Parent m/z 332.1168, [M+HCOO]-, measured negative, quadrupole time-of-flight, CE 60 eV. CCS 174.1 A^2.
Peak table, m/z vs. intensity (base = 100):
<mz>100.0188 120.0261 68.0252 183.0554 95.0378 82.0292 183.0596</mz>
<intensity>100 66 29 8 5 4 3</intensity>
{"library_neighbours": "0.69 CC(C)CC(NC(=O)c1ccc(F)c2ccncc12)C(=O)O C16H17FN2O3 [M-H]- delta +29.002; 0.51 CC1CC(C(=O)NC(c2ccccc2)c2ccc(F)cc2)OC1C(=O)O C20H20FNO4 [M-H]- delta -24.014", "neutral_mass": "287.1182", "formula": "C14H14FN5O", "fragments": "183.0554 C11H7N2O-; 120.0261 C7H3FN-; 100.0188 C7H2N-; 82.0292 C4H4NO-; 68.0252 C2H2N3-", "groups": "alcohol; aniline nitrogen; nitrile; benzene ring; pyrrolidine; aryl fluoride", "smiles": "N#Cc1ccc(N2CCC(O)(Cn3ccnn3)C2)c(F)c1", "name": "3-fluoro-4-{3-hydroxy-3-[(1H-1,2,3-triazol-1-yl)methyl]pyrrolidin-1-yl}benzonitrile"}
